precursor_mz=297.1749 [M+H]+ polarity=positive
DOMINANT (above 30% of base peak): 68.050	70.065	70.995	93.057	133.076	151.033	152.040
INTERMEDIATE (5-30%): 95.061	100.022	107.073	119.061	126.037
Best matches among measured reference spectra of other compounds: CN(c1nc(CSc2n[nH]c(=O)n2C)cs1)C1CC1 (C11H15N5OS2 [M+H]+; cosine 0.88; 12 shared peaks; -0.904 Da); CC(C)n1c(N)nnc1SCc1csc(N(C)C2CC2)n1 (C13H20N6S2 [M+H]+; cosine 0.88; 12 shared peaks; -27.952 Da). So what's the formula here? C14H24N4OS. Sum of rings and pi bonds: 5. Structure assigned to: 2-[({2-[cyclopropyl(methyl)amino]-1,3-thiazol-4-yl}methyl)(2-methylpropyl)amino]acetamide. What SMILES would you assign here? CC(C)CN(CC(N)=O)Cc1csc(N(C)C2CC2)n1. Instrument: Bruker timsTOF Pro 2. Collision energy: 60 eV. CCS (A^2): 166.2.
